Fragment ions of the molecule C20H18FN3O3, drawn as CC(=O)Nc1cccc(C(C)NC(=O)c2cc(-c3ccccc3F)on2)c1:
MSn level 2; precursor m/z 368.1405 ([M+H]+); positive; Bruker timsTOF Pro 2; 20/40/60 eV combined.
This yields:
strong (>30%): 120.081 162.092
medium (5-30%): 94.066 103.054 118.066 119.071 119.079 121.066 144.081 145.086 159.119 161.132
Collision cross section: 198.8
